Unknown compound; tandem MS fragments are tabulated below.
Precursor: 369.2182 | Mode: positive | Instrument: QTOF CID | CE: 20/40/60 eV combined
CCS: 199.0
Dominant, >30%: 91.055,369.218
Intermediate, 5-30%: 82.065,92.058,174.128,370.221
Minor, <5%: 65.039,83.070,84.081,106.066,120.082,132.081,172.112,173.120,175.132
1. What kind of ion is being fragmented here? [M+H]+
2. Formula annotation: C22H28N2O3
3. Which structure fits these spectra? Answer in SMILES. CCOc1ccc(OCC(=O)NC2CCN(Cc3ccccc3)CC2)cc1
